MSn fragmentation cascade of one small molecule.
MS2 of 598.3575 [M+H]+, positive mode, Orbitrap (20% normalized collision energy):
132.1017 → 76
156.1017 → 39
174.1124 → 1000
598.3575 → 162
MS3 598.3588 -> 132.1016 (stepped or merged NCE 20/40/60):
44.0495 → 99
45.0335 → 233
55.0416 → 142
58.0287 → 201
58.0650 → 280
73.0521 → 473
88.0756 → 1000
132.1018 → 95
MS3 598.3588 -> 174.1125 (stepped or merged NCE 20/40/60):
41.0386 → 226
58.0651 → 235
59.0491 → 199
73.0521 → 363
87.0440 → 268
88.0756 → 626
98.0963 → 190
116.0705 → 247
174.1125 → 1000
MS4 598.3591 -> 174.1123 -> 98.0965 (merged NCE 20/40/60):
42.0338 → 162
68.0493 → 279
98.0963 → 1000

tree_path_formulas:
C31H52NO10+ -(C25H38O8)-> C6H14NO2+
C31H52NO10+ -(C23H36O7)-> C8H16NO3+ -(C2H4O3)-> C6H12N+
1. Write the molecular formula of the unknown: C31H51NO10
2. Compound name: Mycaminosyltylonolide
3. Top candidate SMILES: CCC1OC(=O)CC(O)C(C)C(OC2OC(C)C(O)C(N(C)C)C2O)C(CC=O)CC(C)C(=O)C=CC(C)=CC1CO
